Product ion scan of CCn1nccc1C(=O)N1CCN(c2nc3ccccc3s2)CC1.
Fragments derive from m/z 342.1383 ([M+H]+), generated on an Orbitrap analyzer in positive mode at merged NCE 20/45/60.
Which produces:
95.0235:63[C4H3N2O+] 113.0341:15 123.0548:100[C6H7N2O+] 342.1378:96[C17H20N5OS+]
